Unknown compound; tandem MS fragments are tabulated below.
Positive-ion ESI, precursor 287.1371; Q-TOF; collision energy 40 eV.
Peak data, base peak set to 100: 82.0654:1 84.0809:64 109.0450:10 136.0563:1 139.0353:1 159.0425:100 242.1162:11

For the [M+H]+ case the neutral comes to 287.1371 - 1.0073 = 286.1298 Da.
Mass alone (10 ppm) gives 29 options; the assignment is C14H17F3N2O, error +1.8 ppm, RDBE 6.
Given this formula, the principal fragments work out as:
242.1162 C13H15F3N+, loss of formamide (or NH3 + CO) (CH3NO)
159.0425 C8H6F3+, loss of C6H12N2O
109.0450 C7H6F+, loss of C7H12F2N2O
84.0809 C5H10N+, loss of C9H8F3NO
Cleaved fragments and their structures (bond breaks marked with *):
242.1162 *CCCCC(*)NCc1ccccc1C(F)(F)F
159.0425 *Cc1ccccc1C(F)(F)F
Annotated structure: 3-({[2-(trifluoromethyl)phenyl]methyl}amino)azepan-2-one (C14H17F3N2O), O=C1NCCCCC1NCc1ccccc1C(F)(F)F
